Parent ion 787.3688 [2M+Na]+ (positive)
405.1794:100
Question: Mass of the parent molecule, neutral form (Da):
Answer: 382.1893
Question: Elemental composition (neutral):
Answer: C22H26N2O4
Question: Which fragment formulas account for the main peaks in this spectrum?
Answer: 405.1794 C22H26N2NaO4+
Question: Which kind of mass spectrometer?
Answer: Bruker timsTOF Pro 2
Question: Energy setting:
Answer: 40 eV
Question: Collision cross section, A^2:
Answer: 280.7
